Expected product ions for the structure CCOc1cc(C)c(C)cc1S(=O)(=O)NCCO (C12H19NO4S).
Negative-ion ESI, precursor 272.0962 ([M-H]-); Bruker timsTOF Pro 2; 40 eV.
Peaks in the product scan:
mass                 RelativeIntensity
121.0655             999
182.0280             882
200.0387             749
185.0285             487
136.0527             329
244.0634             177
77.9670              77
63.9634              54
162.0918             46
244.0781             25
